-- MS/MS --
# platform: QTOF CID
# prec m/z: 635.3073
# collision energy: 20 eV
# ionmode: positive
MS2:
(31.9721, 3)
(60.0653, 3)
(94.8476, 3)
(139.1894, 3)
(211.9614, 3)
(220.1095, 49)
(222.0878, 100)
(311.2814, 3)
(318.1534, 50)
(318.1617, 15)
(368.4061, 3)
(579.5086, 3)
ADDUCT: [2M+H]+
FORMULA: C15H19N5O3
SMILES: Cc1conc1NC(=O)C1CC(=O)N(C)C1c1cnn(C)c1C
